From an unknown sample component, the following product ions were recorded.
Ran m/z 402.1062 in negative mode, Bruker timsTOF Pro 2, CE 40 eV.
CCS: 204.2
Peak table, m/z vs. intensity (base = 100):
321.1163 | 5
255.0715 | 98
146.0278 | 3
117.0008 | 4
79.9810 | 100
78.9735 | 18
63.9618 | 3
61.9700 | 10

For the [M-H]- case the neutral comes to 402.1062 + 1.0073 = 403.1135 Da.
Of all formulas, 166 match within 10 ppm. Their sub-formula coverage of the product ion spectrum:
C14H26FNO7S2 0.0 ppm, 100%
C10H22F5N5O2S2 -0.1 ppm, 100%
C18H21N5O2S2 -0.5 ppm, 100%
C12H20F3N5O5S -0.6 ppm, 100%
C19H27Cl2NO2S -1.2 ppm, 100%
Parsimony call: C18H21N5O2S2 (-0.5 ppm, RDBE 11) beats C14H26FNO7S2, which covers the fragments equally but needs more heteroatom kinds.
Going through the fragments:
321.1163 C18H17N4S-, loss of H3NO2S
255.0715 C13H11N4S-, loss of C5H9NO2S
79.9810 H2NO2S-, loss of C18H18N4S
78.9735 HNO2S-, loss of C18H19N4S
61.9700 NOS-, loss of C18H20N4OS
Interpreted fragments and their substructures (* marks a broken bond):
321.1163 *C1CCN(c2nc(-c3cccnc3)nc3sc(C)c(C)c23)CC1
255.0715 *N(*)c1nc(-c2cccnc2)nc2sc(C)c(C)c12
79.9810 *S(N)(=O)=O
78.9735 *S(N)(=O)=O
Answer: C18H21N5O2S2, Cc1sc2nc(-c3cccnc3)nc(N3CCC(S(N)(=O)=O)CC3)c2c1C
